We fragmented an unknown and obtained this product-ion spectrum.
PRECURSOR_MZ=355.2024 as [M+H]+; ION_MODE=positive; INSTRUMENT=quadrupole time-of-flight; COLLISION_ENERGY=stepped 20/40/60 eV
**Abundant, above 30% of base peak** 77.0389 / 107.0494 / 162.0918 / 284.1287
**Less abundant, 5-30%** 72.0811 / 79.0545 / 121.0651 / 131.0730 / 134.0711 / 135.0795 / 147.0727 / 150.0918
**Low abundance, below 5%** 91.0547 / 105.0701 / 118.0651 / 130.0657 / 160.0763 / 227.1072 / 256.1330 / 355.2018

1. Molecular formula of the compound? C21H26N2O3
2. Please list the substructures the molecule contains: amide, methoxy, tertiary amine, benzene ring, pyrrolidine
3. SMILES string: c1cc(OC)ccc1C(CNC(=O)COc1ccccc1)N1CCCC1
